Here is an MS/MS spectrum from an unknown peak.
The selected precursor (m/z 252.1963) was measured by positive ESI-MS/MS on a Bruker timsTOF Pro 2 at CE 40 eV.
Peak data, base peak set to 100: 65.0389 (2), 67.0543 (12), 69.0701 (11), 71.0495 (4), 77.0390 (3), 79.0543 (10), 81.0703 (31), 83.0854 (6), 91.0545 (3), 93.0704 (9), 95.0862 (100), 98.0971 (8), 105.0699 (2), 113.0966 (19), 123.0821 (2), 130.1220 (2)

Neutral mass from [M+H-H2O]+: 252.1963 + 17.0033 = 269.1996 Da.
3 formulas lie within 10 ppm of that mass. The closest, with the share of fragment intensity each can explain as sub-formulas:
C15H27NO3 +1.8 ppm, 100%
C8H24FN7O2 +7.6 ppm, 22%
The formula C15H27NO3 best accounts for the observed fragments, at +1.8 ppm and RDBE 3.
With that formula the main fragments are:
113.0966 C7H13O+, loss of C8H13NO
95.0862 C7H11+, loss of C8H15NO2
81.0703 C6H9+, loss of C9H17NO2
69.0701 C5H9+, loss of C10H17NO2
67.0543 C5H7+, loss of C10H19NO2
These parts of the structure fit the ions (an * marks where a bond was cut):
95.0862 *CC1(*)CCCCC1
81.0703 *C1(*)CCCCC1
69.0701 *CCCCC*
67.0543 *CCCCC*
Our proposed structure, CC(NC(=O)CC1(O)CCCCC1)C1CCOCC1, matches the formula C15H27NO3.
